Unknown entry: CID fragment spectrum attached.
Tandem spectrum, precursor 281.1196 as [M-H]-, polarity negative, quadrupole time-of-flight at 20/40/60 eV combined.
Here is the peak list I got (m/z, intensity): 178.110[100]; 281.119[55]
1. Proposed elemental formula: C11H18N6OS
2. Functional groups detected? methoxy
3. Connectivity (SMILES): COCc1nsc(NCc2nnc(C(C)C)n2C)n1
